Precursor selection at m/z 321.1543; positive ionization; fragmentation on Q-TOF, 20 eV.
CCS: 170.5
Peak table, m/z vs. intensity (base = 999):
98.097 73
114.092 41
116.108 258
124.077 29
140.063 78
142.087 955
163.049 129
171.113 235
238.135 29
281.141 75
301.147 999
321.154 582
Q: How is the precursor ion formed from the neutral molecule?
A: [M+H]+
Q: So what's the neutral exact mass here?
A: 320.1460
Q: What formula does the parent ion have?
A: C13H20F3N4O2+
Q: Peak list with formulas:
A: 301.147 C13H19F2N4O2+, 142.087 C7H12NO2+, 116.108 C6H14NO+
Q: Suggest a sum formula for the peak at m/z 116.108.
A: C6H14NO+
Q: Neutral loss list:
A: FH (hydrogen fluoride) to 301.147
Q: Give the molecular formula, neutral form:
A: C13H19F3N4O2
Q: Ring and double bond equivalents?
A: 5
Q: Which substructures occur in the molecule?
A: alcohol, urea, pyrrolidine, pyrazole, trifluoromethyl
Q: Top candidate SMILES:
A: CC1CN(C(=O)NCc2cn(C)nc2C(F)(F)F)CC1CO
